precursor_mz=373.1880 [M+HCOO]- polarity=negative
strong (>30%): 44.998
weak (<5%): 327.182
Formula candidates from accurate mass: C18H24N4O2 (-0.4 ppm), C9H26FN8O2P (-0.7 ppm), C12H30Cl2N6 (-3.4 ppm), C17H28O6 (+3.7 ppm), C11H21FN10O (+4.3 ppm); 16 CHNOPSFCl formulas within 5 ppm
What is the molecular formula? C18H24N4O2
Connectivity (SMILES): CCn1cc(NC(=O)NCCCN2CCCC2=O)c2ccccc21
Which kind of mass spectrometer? Orbitrap ID-X
Collision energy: NCE 15
